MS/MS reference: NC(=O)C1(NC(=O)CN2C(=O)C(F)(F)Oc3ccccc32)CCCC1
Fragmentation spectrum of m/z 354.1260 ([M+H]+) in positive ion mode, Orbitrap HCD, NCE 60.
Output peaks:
m/z 44.013 (0.026) [CH2NO+]
m/z 55.054 (0.060) [C4H7+]
m/z 59.060 (0.069) [C2H7N2+]
m/z 67.054 (0.052) [C5H7+]
m/z 77.039 (0.020) [C6H5+]
m/z 83.049 (0.476) [C5H7O+]
m/z 84.081 (1.000) [C5H10N+]
m/z 95.049 (0.129) [C6H7O+]
m/z 104.049 (0.025) [C7H6N+]
m/z 105.045 (0.021)
m/z 109.028 (0.081)
m/z 111.061 (0.064)
m/z 126.055 (0.044) [C6H8NO2+]
m/z 131.067 (0.046)
m/z 170.041 (0.740) [C8H6F2NO+]
m/z 198.036 (0.087) [C9H6F2NO2+]
